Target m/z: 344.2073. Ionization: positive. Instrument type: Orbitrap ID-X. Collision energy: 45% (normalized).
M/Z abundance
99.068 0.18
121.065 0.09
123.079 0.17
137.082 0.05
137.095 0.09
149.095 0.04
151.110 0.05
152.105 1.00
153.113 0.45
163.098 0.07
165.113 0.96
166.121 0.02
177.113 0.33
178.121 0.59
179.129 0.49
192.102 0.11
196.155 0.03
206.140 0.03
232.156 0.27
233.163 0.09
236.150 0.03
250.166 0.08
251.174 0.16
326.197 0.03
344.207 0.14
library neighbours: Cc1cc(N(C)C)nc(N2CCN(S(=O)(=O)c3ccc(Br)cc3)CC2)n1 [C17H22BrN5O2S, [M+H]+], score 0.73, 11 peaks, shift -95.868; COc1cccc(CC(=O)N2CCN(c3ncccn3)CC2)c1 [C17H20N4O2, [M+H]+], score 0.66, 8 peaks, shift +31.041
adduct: [M+H]+
neutral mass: 343.2008
formula: C18H25N5O2
fragments: 179.129 C9H15N4+; 178.121 C9H14N4+; 165.113 C8H13N4+; 153.113 C7H13N4+; 152.105 C7H12N4+
smiles: C(C)(Oc1ccccc1)C(=O)NCCNc1cc(N(C)C)nc(C)n1
